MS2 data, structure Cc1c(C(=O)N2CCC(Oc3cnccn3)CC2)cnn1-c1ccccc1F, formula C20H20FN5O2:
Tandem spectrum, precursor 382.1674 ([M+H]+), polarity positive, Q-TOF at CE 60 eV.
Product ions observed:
<m_z>95.0300 118.0295 128.0501 134.0408 136.0566 148.0563 151.0673 155.0609 160.0434 163.0433 174.0594 175.0671 177.0473 203.0619</m_z>
<relInt>3 3 7 9 19 9 7 9 5 3 4 10 3 100</relInt>
